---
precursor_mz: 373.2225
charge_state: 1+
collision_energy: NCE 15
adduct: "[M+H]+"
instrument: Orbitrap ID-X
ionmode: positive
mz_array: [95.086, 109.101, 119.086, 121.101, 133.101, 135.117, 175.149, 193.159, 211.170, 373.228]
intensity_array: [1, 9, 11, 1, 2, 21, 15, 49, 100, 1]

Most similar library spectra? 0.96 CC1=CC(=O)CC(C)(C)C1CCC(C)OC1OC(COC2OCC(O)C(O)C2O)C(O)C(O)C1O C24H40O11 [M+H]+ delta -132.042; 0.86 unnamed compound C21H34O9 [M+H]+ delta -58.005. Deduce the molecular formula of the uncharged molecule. C19H32O7. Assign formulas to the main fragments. 211.170 C13H23O2+, 193.159 C13H21O+, 135.117 C10H15+. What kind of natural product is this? Terpenoids > Apocarotenoids > Apocarotenoids(ε-). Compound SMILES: CC1=CC(=O)CC(C)(C)C1CCC(C)OC1OC(CO)C(O)C(O)C1O. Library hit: 3,5,5-Trimethyl-4-[3-(beta-D-glucopyranosyloxy)butyl]-2-cyclohexene-1-one. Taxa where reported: Epimedium sagittatum, Epimedium grandiflorum.
